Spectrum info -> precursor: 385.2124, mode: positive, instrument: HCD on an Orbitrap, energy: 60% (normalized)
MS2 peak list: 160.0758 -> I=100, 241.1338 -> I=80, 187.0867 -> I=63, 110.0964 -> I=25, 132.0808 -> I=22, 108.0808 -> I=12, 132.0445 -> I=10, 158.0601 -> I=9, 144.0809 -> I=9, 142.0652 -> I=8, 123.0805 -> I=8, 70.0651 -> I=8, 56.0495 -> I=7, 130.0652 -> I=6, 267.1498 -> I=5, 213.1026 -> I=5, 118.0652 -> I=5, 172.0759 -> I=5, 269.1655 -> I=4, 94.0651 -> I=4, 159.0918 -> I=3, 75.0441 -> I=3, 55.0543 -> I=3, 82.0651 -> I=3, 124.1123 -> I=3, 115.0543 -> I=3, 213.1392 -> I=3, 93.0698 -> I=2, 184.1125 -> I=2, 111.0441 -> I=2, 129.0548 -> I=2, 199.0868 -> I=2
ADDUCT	[M+H]+
FORMULA	C22H28N2O4
SMILES	C1C(C(=COC)C(=O)OC)C(CC)CN2CCC3(C(=O)Nc4ccccc43)C12
MAIN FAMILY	Rubiaceae
